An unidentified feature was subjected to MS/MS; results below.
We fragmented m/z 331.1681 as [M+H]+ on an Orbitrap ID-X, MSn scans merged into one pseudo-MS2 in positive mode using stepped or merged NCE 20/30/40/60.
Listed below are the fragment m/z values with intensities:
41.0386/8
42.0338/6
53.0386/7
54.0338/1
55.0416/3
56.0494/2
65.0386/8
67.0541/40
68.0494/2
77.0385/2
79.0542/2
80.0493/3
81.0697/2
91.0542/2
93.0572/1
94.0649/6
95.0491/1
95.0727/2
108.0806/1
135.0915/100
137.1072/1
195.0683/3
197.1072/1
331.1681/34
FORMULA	C18H23ClN4
GROUPS	tertiary amine; aniline nitrogen; benzene ring; piperazine; pyrazole; aryl chloride
SMILES	Cn1nc2c(c1CN1CCN(c3ccccc3Cl)CC1)CCC2
